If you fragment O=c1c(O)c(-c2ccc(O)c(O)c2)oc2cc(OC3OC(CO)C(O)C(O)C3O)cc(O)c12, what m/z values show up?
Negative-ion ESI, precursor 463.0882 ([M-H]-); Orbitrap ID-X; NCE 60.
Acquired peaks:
65.0027	5% (C4HO-)
83.0133	3% (C4H3O2-)
93.0339	4% (C6H5O-)
107.0132	16% (C6H3O2-)
121.0288	20%
149.0236	3% (C8H5O3-)
151.0028	95% (C7H3O4-)
164.0107	4% (C8H4O4-)
169.0135	5%
175.0028	12% (C9H3O4-)
178.9977	7%
193.0132	3% (C9H5O5-)
227.0340	3%
229.0498	3%
255.0289	3% (C14H7O5-)
273.0397	4% (C14H9O6-)
300.0264	42% (C15H8O7-)
301.0342	100% (C15H9O7-)
